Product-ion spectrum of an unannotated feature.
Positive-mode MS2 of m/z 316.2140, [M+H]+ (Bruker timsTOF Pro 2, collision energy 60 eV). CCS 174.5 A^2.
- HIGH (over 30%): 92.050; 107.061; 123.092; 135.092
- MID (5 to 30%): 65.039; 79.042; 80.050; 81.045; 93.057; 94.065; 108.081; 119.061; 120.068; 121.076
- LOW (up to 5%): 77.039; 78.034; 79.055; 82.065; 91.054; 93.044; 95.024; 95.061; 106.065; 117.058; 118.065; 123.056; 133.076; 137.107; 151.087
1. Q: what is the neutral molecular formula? C17H25N5O
2. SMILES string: CN(C)c1ccncc1CNCC1CCCOC1c1cn[nH]c1
